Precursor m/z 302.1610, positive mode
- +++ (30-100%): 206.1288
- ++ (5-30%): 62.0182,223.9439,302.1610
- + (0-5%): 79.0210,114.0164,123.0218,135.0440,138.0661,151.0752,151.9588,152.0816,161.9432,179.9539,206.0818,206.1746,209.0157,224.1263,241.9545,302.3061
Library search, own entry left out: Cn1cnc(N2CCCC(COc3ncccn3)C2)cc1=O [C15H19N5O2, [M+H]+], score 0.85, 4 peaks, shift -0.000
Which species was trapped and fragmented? [M+H]+
Formula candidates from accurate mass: C15H19N5O2 (-0.5 ppm), C15H27NOS2 (+1.1 ppm), C12H23ClF3N3 (+1.5 ppm), C12H20FN5O3 (-4.3 ppm), C12H25F2NO3S (+4.7 ppm); 12 CHNOPSFCl formulas within 5 ppm
What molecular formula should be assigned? C15H19N5O2
What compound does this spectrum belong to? 3-methyl-6-{4-[(pyrazin-2-yloxy)methyl]piperidin-1-yl}-3,4-dihydropyrimidin-4-one
Candidate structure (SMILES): Cn1cnc(N2CCC(COc3cnccn3)CC2)cc1=O
MS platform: Orbitrap ID-X
Energy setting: NCE 20
